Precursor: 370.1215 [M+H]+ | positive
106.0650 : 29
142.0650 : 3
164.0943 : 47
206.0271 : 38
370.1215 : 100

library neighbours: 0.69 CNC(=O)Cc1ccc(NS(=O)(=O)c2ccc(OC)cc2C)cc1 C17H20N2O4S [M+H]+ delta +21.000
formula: C19H19N3O3S
smiles: CNC(=O)Cc1ccc(NS(=O)(=O)c2c(C)ccc3cccnc23)cc1
instrument: Orbitrap ID-X
collision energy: 20% (normalized)
